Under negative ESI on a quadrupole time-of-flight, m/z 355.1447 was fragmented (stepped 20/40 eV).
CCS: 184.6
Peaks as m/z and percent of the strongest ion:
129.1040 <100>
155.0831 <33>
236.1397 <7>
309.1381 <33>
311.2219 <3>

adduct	[M+HCOO]-
neutral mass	310.1463
formula	C14H22N4O2S
precursor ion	C15H23N4O4S-
smiles	CC(C)CNC(=O)CNC(=O)NC(c1nccs1)C1CC1
name	2-({[cyclopropyl(1,3-thiazol-2-yl)methyl]carbamoyl}amino)-N-(2-methylpropyl)acetamide
